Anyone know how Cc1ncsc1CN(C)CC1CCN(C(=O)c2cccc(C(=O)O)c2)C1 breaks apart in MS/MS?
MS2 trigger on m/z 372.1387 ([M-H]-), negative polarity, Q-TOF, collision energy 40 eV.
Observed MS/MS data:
large (>30%): 111.015 [C5H5NS-], 328.150 [C18H22N3OS-]. medium (5-30%): 81.975 [C3NS-], 96.999 [C4H3NS-], 110.007 [C5H4NS-], 112.022 [C5H6NS-], 120.046 [C7H6NO-], 270.161.
Ion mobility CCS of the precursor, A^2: 191.2
